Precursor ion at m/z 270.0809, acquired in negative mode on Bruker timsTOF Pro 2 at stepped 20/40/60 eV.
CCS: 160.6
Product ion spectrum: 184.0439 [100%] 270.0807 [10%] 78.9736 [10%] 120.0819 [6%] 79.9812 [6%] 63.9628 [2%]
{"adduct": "[M-H]-", "formula": "C12H17NO4S", "smiles": "Cc1ccc(C)c(S(=O)(=O)NCCCC(=O)O)c1"}
